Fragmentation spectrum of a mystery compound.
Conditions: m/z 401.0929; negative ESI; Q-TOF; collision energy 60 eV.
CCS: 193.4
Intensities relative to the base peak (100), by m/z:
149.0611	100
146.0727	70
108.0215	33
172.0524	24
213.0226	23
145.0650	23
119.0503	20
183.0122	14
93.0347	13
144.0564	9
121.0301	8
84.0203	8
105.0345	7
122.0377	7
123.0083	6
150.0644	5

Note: [M-H]- assumed; M = 401.0929 + 1.0073 = 402.1002 Da.
208 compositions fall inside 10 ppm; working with C18H18N4O5S (+1.0 ppm; RDBE 12).
Sub-formulas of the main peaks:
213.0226 C9H9O4S-, loss of C9H8N4O
172.0524 C9H6N3O-, loss of C9H11NO4S
149.0611 C9H9O2-, loss of C9H8N4O3S
146.0727 C8H8N3-, loss of C10H9NO5S
119.0503 C8H7O-, loss of C10H10N4O4S
Verdict: O=S(=O)(Nc1cccc(-n2cn[nH]c2=O)c1C)c1ccc2c(c1)OCCCO2 (formula C18H18N4O5S).
